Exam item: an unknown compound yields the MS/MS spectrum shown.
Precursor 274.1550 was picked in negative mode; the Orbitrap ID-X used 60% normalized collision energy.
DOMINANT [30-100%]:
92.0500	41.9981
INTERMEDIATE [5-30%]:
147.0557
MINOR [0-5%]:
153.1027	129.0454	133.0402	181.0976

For [M-H]- the neutral molecule weighs 274.1550 + 1.0073 = 275.1623.
Got 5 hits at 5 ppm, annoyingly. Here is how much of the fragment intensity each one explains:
C10H22ClN7 -0.9 ppm, 65%
C8H18FN9O +1.6 ppm, 90%
C15H21N3O2 -4.0 ppm, 100%
C13H20F3N3 +4.9 ppm, 65%
best_formula=C15H21N3O2 ppm_error=-4.0 rdbe=7
My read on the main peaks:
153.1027 C8H13N2O-, loss of C7H7NO
147.0557 C8H7N2O-, loss of C7H13NO
129.0454 C8H5N2-, loss of C7H15NO2
92.0500 C6H6N-, loss of C9H14N2O2
41.9981 CNO-, loss of C14H20N2O; cyanate
The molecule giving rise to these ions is Cc1ncccc1C(=O)NCC(=O)NC1CCCCC1 (C15H21N3O2).
